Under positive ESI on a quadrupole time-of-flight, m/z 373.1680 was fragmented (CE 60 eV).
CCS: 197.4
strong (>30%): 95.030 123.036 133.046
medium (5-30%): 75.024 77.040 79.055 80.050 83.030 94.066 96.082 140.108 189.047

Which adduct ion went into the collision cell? [M+H]+. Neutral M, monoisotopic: 372.1598. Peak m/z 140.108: C8H14NO+. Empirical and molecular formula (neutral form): C19H21FN4O3. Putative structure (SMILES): O=C(NCC1CN(C2CC2)CCO1)c1ccc(=O)n(-c2ccccc2F)n1.
